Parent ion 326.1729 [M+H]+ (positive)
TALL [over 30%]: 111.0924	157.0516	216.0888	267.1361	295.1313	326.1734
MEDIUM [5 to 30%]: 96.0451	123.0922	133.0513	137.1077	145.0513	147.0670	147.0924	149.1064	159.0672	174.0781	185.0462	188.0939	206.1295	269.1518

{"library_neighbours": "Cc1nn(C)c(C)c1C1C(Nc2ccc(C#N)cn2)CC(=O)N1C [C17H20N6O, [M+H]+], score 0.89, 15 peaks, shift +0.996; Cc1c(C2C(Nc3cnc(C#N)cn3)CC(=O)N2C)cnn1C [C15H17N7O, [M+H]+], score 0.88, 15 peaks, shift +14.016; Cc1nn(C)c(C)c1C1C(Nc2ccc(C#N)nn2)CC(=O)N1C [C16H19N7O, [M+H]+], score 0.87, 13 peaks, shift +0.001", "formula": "C16H19N7O", "precursor_ion": "C16H20N7O+", "fragments": "295.1313 C15H15N6O+, 267.1361 C14H15N6+, 216.0888 C10H10N5O+, 157.0516 C8H5N4+, 111.0924 C6H11N2+", "neutral_losses": "CH5N (methylamine) to 295.1313", "smiles": "Cc1nn(C)c(C)c1C1C(Nc2cnc(C#N)cn2)CC(=O)N1C", "name": "5-{[(2S,3R)-1-methyl-5-oxo-2-(1,3,5-trimethyl-1H-pyrazol-4-yl)pyrrolidin-3-yl]amino}pyrazine-2-carbonitrile", "instrument": "Bruker timsTOF Pro 2", "collision_energy": "20/40/60 eV combined", "ccs": "181.9"}
